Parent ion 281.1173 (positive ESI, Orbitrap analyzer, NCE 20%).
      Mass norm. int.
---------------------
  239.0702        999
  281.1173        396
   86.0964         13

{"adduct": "[M+H]+", "candidate_formulas": "C18H16O3 (+0.3 ppm), C16H18F2S (+1.1 ppm), C11H22ClN2O2P (-2.6 ppm), C10H20N2O5S (+2.6 ppm), C13H19F3OS (-3.0 ppm); 16 CHNOPSFCl formulas within 5 ppm", "formula": "C18H16O3", "class": "Phenylpropanoids and polyketides > Isoflavonoids > Isoflav-2-enes", "name": "ipriflavone", "smiles": "c1ccccc1-c1coc2cc(OC(C)C)ccc2c1=O"}
